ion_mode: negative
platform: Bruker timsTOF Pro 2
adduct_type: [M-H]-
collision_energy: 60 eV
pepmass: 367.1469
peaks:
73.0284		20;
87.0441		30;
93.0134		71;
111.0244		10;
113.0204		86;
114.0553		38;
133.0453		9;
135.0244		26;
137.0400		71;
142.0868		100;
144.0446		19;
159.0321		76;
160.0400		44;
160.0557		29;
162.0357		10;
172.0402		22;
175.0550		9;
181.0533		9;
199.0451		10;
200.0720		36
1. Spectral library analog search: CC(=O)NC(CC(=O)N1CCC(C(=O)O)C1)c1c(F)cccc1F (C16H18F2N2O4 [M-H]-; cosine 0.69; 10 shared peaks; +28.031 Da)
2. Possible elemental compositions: C18H22F2N2O4 (-1.6 ppm), C10H21FN8O6 (-7.1 ppm), C14H26FN2O6P (+7.9 ppm); 83 CHNOPSFCl formulas within 10 ppm
3. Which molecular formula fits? C18H22F2N2O4
4. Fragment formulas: 142.0868 C7H12NO2-, 114.0553 C5H8NO2-, 113.0204 C6H3F2-, 93.0134 C6H2F-, 87.0441 C4H7O2-
5. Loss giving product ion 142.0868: C11H9F2NO2
6. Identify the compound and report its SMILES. CC(=O)NC(CC(=O)N(CC(C)C(=O)O)C1CC1)c1c(F)cccc1F
7. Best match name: 3-[N-cyclopropyl-3-(2,6-difluorophenyl)-3-acetamidopropanamido]-2-methylpropanoic acid
